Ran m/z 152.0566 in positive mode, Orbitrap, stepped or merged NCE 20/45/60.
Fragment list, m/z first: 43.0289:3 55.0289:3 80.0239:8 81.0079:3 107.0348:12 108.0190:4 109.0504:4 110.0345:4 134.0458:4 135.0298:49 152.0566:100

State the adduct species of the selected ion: [M+H]+
Based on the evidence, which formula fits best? C5H5N5O
Canonical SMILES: Nc1[nH]c(=O)nc2nc[nH]c12
Any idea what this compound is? Isoxanthopterin
